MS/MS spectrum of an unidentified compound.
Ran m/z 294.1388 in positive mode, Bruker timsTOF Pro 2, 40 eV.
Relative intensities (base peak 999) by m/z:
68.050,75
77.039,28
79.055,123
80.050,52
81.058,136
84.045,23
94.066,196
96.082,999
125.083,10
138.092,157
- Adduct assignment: [M+H]+
- What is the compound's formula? C13H19N5OS
- Best-matching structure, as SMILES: C1CC1n1c(N)nnc1SCc1ncc(C(C)(C)C)o1
